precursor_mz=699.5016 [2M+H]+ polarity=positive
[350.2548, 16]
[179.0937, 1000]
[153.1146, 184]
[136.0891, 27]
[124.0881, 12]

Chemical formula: C18H31N5O2
Deduce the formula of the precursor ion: C36H63N10O4+
What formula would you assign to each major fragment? 179.0937 C8H11N4O+, 153.1146 C7H13N4+
Structure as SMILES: n1nc(CCNC(=O)NC2CC(OCC)C2(CC)CC)n2c1CCC2
Instrument: Bruker timsTOF Pro 2
CE: 60 eV
CCS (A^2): 264.3
